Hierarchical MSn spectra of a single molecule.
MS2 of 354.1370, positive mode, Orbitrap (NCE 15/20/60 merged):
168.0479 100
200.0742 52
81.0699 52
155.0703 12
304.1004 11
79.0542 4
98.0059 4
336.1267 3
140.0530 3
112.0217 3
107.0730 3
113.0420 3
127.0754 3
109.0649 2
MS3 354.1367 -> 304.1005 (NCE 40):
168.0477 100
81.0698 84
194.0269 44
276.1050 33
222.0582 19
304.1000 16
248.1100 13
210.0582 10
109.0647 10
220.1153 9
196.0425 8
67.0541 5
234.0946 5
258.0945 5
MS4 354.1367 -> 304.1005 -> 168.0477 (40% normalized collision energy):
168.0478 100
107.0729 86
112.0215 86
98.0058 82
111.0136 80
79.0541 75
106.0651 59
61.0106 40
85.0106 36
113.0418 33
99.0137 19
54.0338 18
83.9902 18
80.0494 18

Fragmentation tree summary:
C17H24NO5S+ -(CH6O2)-> C16H18NO3S+ -(C8H8O2)-> C8H10NOS+
What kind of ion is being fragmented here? [M+H]+
Based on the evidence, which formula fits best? C17H23NO5S
Proposed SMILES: CCCc1cc(C(=O)OC)c(NC(=O)C2CCCCC2C(=O)O)s1
Name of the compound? 2-({[3-(methoxycarbonyl)-5-propylthien-2-yl]amino}carbonyl)cyclohexanecarboxylic acid
